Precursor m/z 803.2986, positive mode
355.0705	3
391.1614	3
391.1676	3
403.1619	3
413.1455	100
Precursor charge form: [2M+Na]+. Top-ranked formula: C21H21F3N2O2. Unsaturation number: 11. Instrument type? Bruker timsTOF Pro 2. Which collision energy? 20/40/60 eV combined. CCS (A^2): 256.4.
